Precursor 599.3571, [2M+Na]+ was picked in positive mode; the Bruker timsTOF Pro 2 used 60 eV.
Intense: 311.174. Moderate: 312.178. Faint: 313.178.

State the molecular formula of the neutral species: C17H24N2O2. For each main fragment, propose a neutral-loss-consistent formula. 311.174 C17H24N2NaO2+.
